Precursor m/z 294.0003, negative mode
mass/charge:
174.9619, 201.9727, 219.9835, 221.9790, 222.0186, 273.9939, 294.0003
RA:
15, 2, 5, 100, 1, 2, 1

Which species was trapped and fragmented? [M-H]-
Provide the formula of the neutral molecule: C10H11ClFNO4S
Please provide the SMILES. CN(CCC(=O)O)S(=O)(=O)c1ccc(Cl)cc1F
Which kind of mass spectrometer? Orbitrap ID-X
CE: 20% (normalized)
